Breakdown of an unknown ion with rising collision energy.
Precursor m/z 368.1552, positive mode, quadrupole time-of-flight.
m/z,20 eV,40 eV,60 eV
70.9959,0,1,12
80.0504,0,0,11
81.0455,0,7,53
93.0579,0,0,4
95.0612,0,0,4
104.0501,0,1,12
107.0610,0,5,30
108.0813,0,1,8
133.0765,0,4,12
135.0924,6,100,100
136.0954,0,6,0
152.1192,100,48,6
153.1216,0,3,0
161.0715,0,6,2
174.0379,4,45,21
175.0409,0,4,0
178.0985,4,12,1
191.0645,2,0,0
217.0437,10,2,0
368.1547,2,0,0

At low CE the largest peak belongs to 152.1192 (C8H14N3+); by high CE, 135.0924 (C8H11N2+) is largest.
Adduct: [M+H]+
Formula: C19H21N5OS
Smiles: C(NC(=O)N1CCCCC1c1cc[nH]n1)c1csc(-c2ccccc2)n1
Name: N-[(2-phenyl-1,3-thiazol-4-yl)methyl]-2-(1H-pyrazol-3-yl)piperidine-1-carboxamide
